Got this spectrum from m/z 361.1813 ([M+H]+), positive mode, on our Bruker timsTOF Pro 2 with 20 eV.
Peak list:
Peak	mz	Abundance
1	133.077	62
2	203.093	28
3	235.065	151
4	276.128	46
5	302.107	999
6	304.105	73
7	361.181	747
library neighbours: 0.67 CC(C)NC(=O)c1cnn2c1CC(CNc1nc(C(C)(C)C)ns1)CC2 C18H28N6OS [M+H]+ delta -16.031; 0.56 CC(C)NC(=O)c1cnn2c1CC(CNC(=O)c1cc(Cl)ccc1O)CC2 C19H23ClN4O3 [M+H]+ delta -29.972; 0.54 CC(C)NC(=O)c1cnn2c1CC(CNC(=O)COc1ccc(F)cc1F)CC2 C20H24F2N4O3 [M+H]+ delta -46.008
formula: C17H24N6OS
smiles: CC(C)NC(=O)c1cnn2c1CC(CNc1nc(C3CC3)ns1)CC2
